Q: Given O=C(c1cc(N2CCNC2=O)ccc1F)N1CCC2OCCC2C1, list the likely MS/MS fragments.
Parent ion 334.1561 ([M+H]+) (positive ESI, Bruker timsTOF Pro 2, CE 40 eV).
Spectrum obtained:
136.056 2 C8H7FN+
175.033 3
176.041 15
177.048 8 C9H6FN2O+
179.062 30 C9H8FN2O+
203.065 10
207.057 100 C10H8FN2O2+
261.103 2 C14H14FN2O2+
287.124 4
